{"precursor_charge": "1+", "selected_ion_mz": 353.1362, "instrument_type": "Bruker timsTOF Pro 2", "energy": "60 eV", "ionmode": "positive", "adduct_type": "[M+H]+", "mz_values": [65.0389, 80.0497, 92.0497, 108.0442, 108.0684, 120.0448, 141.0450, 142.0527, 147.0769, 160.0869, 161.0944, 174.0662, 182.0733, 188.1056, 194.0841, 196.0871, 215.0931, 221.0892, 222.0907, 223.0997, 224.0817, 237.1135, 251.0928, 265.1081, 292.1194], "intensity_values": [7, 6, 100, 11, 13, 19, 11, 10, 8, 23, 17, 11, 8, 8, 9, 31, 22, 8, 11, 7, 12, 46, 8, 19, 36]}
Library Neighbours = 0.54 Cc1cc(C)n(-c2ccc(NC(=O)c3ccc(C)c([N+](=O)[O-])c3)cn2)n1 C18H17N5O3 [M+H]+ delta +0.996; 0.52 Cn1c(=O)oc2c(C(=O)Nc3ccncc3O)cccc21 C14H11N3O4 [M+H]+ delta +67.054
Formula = C17H16N6O3
Fragments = 292.1194 C16H14N5O+; 215.0931 C11H11N4O+; 196.0871 C12H10N3+; 160.0869 C9H10N3+; 141.0450 C9H5N2+; 120.0448 C7H6NO+; 108.0684 C6H8N2+; 92.0497 C6H6N+
Name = N-[6-(3,5-dimethyl-1H-pyrazol-1-yl)pyridin-3-yl]-2-methyl-5-nitropyridine-3-carboxamide
Smiles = Cc1cc(C)n(-c2ccc(NC(=O)c3cc([N+](=O)[O-])cnc3C)cn2)n1
